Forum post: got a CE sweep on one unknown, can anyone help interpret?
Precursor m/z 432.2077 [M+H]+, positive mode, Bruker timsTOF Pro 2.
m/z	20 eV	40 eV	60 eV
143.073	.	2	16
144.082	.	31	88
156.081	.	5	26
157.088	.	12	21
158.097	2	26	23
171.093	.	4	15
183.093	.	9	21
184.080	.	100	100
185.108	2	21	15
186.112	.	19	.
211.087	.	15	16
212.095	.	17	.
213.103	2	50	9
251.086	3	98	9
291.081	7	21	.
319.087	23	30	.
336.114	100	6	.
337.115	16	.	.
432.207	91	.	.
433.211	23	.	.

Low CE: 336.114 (C14H18N5O3S+) most intense. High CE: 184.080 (C9H14NOS+) most intense.
fragments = 336.114 C14H18N5O3S+; 319.087 C14H15N4O3S+; 211.087 C13H11N2O+; 184.080 C9H14NOS+; 183.093 C12H11N2+
formula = C21H29N5O3S
smiles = Cc1c(C(=O)NC2CCCCCC2)nnn1-c1cccc2c1CCN(S(C)(=O)=O)C2
